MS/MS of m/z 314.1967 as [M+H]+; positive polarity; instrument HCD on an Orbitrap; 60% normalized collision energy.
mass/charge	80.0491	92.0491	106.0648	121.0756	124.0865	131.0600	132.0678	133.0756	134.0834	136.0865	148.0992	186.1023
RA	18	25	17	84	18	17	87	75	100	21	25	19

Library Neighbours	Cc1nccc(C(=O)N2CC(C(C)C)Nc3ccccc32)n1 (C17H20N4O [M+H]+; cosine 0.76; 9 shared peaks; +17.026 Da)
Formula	C17H23N5O
Smiles	c1cc(CNc2ncc(C)c(C)n2)cc(N2CCOC(C)C2)n1
